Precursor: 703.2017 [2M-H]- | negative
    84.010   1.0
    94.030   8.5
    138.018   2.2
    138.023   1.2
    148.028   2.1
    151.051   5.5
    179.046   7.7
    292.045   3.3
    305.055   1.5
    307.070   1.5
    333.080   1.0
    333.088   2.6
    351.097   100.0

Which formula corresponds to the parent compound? C17H15F3N2O3. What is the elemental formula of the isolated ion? C34H29F6N4O6-. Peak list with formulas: 179.046 C8H7N2O3-; 151.051 C7H7N2O2-; 94.030 C5H4NO-. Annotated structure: c1ccc(C(=O)N2CC(O)CC2c2cccc(C(F)(F)F)c2)[nH]c1=O. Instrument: Bruker timsTOF Pro 2. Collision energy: stepped 20/40/60 eV. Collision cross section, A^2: 247.1.
